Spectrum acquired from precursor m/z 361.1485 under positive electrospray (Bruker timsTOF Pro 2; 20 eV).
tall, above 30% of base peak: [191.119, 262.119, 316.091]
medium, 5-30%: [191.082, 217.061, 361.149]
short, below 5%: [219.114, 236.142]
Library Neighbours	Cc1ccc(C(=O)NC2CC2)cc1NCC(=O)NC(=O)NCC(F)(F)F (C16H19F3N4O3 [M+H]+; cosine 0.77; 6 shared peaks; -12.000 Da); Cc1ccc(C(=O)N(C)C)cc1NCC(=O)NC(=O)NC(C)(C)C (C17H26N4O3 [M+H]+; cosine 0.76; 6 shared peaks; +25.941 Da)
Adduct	[M+H]+
Formula	C15H19F3N4O3
Fragments	316.091 C13H13F3N3O3+, 262.119 C13H16N3O3+, 217.061 C11H9N2O3+
Smiles	CCNC(=O)c1ccc(C)c(NCC(=O)NC(=O)NCC(F)(F)F)c1
